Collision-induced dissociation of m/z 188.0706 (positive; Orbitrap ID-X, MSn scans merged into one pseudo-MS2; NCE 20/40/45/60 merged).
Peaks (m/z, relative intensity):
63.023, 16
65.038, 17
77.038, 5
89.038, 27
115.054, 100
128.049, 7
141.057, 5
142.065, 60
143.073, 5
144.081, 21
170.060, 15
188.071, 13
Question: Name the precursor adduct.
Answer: [M+H]+
Question: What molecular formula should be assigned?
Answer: C11H9NO2
Question: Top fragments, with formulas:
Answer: 170.060 C11H8NO+; 144.081 C10H10N+; 143.073 C10H9N+; 142.065 C10H8N+; 128.049 C9H6N+
Question: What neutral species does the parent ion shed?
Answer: H2O (water) to 170.060, CO2 (carbon dioxide) to 144.081, CH2O2 (formic acid (or H2O + CO)) to 142.065
Question: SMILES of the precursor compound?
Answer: Cc1nc2ccccc2cc1C(=O)O
Question: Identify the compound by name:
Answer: 2-Methylquinoline-3-carboxylic acid
